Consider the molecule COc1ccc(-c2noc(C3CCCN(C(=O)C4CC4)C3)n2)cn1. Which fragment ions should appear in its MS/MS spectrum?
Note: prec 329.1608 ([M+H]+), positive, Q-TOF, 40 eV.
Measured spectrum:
> 69.034|0.160
> 84.081|1.000
> 110.061|0.055
> 112.077|0.649
> 135.043|0.042
> 150.067|0.320
> 151.051|0.020
> 152.108|0.129
> 261.135|0.205
